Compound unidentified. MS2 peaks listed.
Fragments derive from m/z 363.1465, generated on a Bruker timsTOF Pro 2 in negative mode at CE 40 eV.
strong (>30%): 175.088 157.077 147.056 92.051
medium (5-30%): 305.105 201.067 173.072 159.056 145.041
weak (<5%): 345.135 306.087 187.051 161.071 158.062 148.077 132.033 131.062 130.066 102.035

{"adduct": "[M-H]-", "fragments": "175.088 C10H11N2O-, 157.077 C10H9N2-, 92.051 C6H6N-", "formula": "C20H20N4O3", "rdbe": "13", "groups": "amide; benzene ring; imidazole", "smiles": "Cn1c(=O)n(CC(=O)Nc2ccccc2C(=O)NC2CC2)c2ccccc21"}
